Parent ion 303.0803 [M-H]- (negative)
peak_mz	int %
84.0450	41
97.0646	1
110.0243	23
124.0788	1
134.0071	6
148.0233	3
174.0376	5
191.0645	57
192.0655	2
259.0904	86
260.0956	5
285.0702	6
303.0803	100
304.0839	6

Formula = C15H16N2O3S
Fragments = 259.0904 C14H15N2OS-, 191.0645 C10H11N2S-, 134.0071 C7H4NS-, 110.0243 C5H4NO2-, 84.0450 C4H6NO-
Smiles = O=C(O)C1CC1C(=O)NCCCc1nc2ccccc2s1
Instrument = Bruker timsTOF Pro 2
Collision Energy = stepped 20/40/60 eV
Ccs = 185.6
